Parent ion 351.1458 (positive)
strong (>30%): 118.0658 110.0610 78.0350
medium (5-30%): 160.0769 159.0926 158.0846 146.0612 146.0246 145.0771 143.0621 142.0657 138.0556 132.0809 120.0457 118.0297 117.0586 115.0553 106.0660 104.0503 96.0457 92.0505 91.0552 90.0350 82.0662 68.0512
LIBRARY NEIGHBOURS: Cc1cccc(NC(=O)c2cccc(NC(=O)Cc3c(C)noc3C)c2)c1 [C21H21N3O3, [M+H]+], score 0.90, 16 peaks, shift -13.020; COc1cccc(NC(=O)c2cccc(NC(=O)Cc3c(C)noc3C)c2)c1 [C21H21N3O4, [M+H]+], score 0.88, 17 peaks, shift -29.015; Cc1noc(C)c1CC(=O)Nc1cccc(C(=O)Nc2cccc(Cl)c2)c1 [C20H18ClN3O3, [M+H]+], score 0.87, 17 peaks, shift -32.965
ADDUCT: [M+H]+
FORMULA: C19H18N4O3
FRAGMENTS: 118.0658 C8H8N+, 110.0610 C6H8NO+, 78.0350 C5H4N+
GROUPS: amide; benzene ring; pyridine
NAME: 3-[2-(3,5-dimethyl-1,2-oxazol-4-yl)acetamido]-N-(pyridin-2-yl)benzamide
SMILES: Cc1noc(C)c1CC(=O)Nc1cccc(C(=O)Nc2ccccn2)c1
INSTRUMENT: Bruker timsTOF Pro 2
COLLISION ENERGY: 60 eV
CCS: 180.8
